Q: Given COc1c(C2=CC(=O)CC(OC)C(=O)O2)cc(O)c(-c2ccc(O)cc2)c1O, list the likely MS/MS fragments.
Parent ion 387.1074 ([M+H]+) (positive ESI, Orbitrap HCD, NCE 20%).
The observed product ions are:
INTENSE (above 30% of base peak): 341.1024 [C19H17O6+] | MODERATE (5-30%): 313.1075 [C18H17O5+] 325.1075 [C19H17O5+] 327.0869 [C18H15O6+] | FAINT (below 5%): 225.0915 [C15H13O2+] 267.1020 [C17H15O3+] 299.0921 [C17H15O5+] 309.0765 [C18H13O5+]
